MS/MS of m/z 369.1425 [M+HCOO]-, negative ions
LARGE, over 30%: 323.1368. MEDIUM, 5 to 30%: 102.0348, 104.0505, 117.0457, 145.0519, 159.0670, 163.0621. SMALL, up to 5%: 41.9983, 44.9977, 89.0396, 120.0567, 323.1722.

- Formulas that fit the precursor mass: C11H21FN4O6 (-0.7 ppm), C15H16N8O (-1.3 ppm), C13H25ClN2O5 (-2.8 ppm), C14H20N4O5 (+2.9 ppm), C17H25ClN2S (+4.9 ppm); 20 CHNOPSFCl formulas within 5 ppm
- Elemental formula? C15H16N8O
- What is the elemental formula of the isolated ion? C16H17N8O3-
- Annotated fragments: 323.1368 C15H15N8O-; 163.0621 C7H7N4O-; 159.0670 C8H7N4-; 145.0519 C7H5N4-; 41.9983 CNO-
- Translate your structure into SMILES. O=C(Cn1nnc(-c2ccccc2)n1)NC1CCc2ncnn2C1
- Which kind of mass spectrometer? Orbitrap ID-X, MSn scans merged into one pseudo-MS2
- Which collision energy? merged NCE 15/20/40/60
